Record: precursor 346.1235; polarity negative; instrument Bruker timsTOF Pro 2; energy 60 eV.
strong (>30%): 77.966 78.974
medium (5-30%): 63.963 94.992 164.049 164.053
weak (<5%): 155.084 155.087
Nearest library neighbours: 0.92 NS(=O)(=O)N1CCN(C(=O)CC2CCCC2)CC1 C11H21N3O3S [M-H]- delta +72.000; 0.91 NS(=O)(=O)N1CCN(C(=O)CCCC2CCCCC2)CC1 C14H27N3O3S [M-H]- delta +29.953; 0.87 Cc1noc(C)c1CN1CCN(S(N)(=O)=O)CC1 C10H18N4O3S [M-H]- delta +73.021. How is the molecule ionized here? [M-H]-. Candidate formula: C17H21N3O3S. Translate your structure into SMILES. NS(=O)(=O)N1CCN(C(=O)CCc2ccc3ccccc3c2)CC1.
